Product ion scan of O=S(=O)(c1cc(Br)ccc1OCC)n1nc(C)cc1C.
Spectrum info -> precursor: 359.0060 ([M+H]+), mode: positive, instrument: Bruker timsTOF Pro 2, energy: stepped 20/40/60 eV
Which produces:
peak 84.0028 I=96, peak 91.0544 I=154, peak 111.9980 I=201, peak 137.0057 I=138, peak 138.0132 I=171, peak 142.9492 I=598, peak 190.9160 I=533, peak 218.9111 I=999, peak 359.0061 I=306
CCS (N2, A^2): 165.3
